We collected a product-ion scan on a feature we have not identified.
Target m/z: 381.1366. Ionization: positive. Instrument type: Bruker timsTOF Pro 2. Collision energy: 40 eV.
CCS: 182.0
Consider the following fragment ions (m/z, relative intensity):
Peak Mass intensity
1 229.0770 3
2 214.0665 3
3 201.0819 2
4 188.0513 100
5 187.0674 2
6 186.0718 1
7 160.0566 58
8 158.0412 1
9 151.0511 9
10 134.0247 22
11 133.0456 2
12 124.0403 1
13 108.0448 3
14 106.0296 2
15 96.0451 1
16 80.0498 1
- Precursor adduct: [M+H]+
- Empirical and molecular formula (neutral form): C20H17FN4O3
- Suggested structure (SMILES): Cc1nc2cc(F)ccc2cc1C(=O)N1CC2CC1C2c1ocnc1C(N)=O
- Compound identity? 5-[2-(7-fluoro-2-methylquinoline-3-carbonyl)-2-azabicyclo[2.1.1]hexan-5-yl]-1,3-oxazole-4-carboxamide
